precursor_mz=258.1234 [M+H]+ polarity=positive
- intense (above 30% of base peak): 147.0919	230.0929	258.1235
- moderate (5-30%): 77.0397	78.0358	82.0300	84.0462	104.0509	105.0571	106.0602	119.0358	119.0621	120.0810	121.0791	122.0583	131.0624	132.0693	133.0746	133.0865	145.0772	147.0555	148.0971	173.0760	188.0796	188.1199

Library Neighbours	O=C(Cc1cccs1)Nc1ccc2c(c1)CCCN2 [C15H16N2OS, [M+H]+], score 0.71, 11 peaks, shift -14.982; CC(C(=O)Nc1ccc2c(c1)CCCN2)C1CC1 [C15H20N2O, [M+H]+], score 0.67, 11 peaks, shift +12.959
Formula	C14H15N3O2
Smiles	Cc1cc(C(=O)Nc2ccc3c(c2)CCCN3)on1
Instrument	Bruker timsTOF Pro 2
Collision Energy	stepped 20/40/60 eV
Ccs	162.3
